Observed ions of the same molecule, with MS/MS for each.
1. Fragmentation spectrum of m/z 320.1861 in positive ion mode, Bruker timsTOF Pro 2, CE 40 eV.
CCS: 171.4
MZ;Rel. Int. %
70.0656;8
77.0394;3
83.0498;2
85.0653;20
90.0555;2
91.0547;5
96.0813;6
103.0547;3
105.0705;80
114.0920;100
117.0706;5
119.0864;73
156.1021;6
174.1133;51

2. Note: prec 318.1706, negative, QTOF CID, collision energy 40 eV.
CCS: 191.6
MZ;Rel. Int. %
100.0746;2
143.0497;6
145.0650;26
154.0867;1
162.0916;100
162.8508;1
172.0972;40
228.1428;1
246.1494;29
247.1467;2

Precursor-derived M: 319.1788 from 320.1861 as [M+H]+; 319.1779 from 318.1706 as [M-H]-.
Molecular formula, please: C18H25NO4. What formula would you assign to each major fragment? from the [M-H]- precursor, 246.1494 C15H20NO2-; 172.0972 C8H14NO3-; 162.0916 C10H12NO-; 145.0650 C10H9O-; 143.0497 C10H7O-. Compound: 3-[3-(2-methylphenyl)-N-[(oxolan-2-yl)methyl]propanamido]propanoic acid. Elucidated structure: O1CCCC1CN(CCC(=O)O)C(=O)CCc1ccccc1C.
